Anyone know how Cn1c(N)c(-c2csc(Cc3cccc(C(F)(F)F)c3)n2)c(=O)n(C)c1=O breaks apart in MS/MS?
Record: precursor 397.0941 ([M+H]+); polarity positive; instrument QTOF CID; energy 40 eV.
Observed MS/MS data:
[159.0422, 56] (C8H6F3+)
[179.0692, 46]
[183.0083, 43]
[195.0880, 59]
[212.0490, 99]
[266.0727, 31]
[280.0539, 100] (C15H10N3OS+)
[323.0943, 38]
[337.0755, 34] (C17H13N4O2S+)
[343.1003, 84]
[357.0822, 56] (C17H14FN4O2S+)
[397.0952, 43] (C17H16F3N4O2S+)
